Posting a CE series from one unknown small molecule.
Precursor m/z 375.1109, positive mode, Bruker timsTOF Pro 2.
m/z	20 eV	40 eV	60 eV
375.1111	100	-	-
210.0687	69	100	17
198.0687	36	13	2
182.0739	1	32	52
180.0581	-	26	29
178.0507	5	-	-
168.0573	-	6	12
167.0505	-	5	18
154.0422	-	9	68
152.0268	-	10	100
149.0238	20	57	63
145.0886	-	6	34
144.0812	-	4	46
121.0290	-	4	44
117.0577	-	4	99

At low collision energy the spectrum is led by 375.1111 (C19H20ClN2O4+); at high energy, 152.0268 (C8H7ClN+) takes over.
Determine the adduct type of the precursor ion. [M+H]+
Dominant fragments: 210.0687 C11H13ClNO+; 198.0687 C10H13ClNO+; 182.0739 C10H13ClN+; 180.0581 C10H11ClN+; 168.0573 C9H11ClN+; 154.0422 C8H9ClN+; 152.0268 C8H7ClN+; 149.0238 C8H5O3+
What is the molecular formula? C19H19ClN2O4
Structure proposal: O=C(O)c1cccc(C(=O)NCc2cc(Cl)ccc2N2CCOCC2)c1
